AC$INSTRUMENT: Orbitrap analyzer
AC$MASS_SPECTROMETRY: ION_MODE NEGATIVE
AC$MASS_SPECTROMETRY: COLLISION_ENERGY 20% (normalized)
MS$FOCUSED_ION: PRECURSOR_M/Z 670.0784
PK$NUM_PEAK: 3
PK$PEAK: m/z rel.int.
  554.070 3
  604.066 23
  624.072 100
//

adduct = [M+HCOO]-
neutral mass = 625.0815
formula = C26H17ClF9N3O3
fragments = 624.072 C26H16ClF9N3O3-; 604.066 C26H15ClF8N3O3-
neutral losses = CH2O2 (formic acid from the adduct) to 624.072
class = Naphthalenes / Naphthalenecarboxylic acids and derivatives
smiles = O=C(CNC(=O)c1ccc(C2=NOC(c3cc(Cl)cc(C(F)(F)F)c3)(C(F)(F)F)C2)c2ccccc12)NCC(F)(F)F
name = Afoxolaner
